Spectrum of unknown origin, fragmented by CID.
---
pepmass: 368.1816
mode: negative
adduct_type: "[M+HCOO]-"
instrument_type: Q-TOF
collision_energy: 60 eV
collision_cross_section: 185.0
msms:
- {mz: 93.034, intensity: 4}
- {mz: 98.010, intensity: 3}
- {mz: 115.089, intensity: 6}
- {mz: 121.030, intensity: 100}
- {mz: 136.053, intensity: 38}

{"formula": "C16H25N3O4", "groups": "amide, methoxy, urea, benzene ring", "smiles": "COc1ccc(CCNC(=O)C(NC(N)=O)C(C)C)cc1OC"}
